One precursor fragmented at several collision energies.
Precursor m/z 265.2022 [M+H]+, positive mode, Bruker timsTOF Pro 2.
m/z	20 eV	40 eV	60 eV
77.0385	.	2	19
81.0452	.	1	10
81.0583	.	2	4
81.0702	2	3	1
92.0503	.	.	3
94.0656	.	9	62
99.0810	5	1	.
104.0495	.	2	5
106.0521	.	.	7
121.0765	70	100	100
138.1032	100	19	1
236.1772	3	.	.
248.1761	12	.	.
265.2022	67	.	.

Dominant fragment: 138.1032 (C7H12N3+) at low energy, 121.0765 (C7H9N2+) at high energy.
{"formula": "C14H24N4O", "smiles": "CC(C)CC(CN)C(=O)NC1CCc2[nH]ncc2C1"}
